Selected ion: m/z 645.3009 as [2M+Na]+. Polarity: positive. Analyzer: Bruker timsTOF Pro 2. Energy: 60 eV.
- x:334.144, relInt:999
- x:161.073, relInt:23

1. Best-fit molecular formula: C16H25NO3S
